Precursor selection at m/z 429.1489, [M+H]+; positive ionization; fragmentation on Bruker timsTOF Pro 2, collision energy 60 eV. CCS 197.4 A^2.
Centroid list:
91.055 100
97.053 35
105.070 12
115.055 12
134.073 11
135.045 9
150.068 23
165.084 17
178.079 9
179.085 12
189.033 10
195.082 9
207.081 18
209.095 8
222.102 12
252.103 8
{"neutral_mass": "428.1406", "precursor_ion": "C22H25N2O5S+", "formula": "C22H24N2O5S", "rdbe": "12", "smiles": "COc1cc2c(cc1OC)C(c1ccccc1)N(S(=O)(=O)c1c(C)noc1C)CC2"}
